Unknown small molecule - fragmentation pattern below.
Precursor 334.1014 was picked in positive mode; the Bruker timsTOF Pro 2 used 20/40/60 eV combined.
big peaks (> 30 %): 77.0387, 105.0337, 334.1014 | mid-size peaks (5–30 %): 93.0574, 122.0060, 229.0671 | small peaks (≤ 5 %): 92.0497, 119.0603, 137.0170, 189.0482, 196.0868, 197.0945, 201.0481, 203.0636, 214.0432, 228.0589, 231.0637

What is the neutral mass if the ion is [M+H]+? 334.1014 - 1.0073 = 333.0941 Da.
Elemental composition C19H15N3OS (+1.6 ppm, RDBE 14), picked from 73 formulas within 10 ppm.
Observed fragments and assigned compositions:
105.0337 C7H5O+, loss of C12H11N3S; benzoyl
93.0574 C6H7N+, loss of C13H9N2OS
92.0497 C6H6N+, loss of C13H10N2OS
77.0387 C6H5+, loss of C13H11N3OS; phenyl
Assigned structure Cc1ccc2nc(-c3cccs3)c(NC(=O)c3ccccc3)n2c1; molecular formula C19H15N3OS.
